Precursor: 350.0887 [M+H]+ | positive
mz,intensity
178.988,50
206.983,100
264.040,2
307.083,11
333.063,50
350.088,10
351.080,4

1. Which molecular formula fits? C14H15ClF3N3O2
2. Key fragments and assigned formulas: 333.063 C14H13ClF3N2O2+; 307.083 C13H15ClF3N2O+; 206.983 C8H3ClF3O+; 178.988 C7H3ClF3+
3. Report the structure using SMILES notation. NC(=O)N1CCCN(C(=O)c2cc(Cl)cc(C(F)(F)F)c2)CC1
4. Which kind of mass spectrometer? Bruker timsTOF Pro 2
5. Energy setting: 20/40/60 eV combined
6. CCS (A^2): 175.6
